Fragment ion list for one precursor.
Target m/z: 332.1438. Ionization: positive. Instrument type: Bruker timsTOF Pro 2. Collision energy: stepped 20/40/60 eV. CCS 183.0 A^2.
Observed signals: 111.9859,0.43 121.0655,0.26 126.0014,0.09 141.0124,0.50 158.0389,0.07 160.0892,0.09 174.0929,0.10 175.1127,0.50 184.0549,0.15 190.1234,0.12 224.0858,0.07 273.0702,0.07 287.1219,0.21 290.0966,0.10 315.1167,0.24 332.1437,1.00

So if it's [M+H]+, the molecule itself is 332.1438 - 1.0073 = 331.1365 Da.
54 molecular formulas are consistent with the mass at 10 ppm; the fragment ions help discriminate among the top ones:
C14H22FN3O3S -0.2 ppm, 94%
C11H27Cl2N5S +0.3 ppm, 93%
C17H21N3O2S +3.2 ppm, 100%
C12H22ClN7S +5.8 ppm, 93%
Consensus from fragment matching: C17H21N3O2S (+3.2 ppm error, RDBE 9).
Explaining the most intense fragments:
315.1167 C17H19N2O2S+, loss of ammonia (H3N)
287.1219 C16H19N2OS+, loss of formamide (or NH3 + CO) (CH3NO)
184.0549 C7H10N3OS+, loss of C10H12O
175.1127 C12H15O+, loss of C5H7N3OS
141.0124 C5H5N2OS+, loss of C12H17NO
121.0655 C8H9O+, loss of C9H13N3OS
111.9859 C4H2NOS+, loss of C13H20N2O
Annotated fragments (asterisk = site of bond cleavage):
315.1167 *Cc1nc(C(=O)N2CC(c3ccc(OC)cc3)CC2C)cs1
287.1219 *Cc1nc(C(=O)N2CC(c3ccc(*)cc3)CC2C)cs1
184.0549 *C(C)N(*)C(=O)c1csc(CN)n1
175.1127 *CC(CC(*)C)c1ccc(OC)cc1
This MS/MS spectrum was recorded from O(C)c1ccc(C2CC(C)N(C(=O)c3csc(CN)n3)C2)cc1, which has the formula C17H21N3O2S.
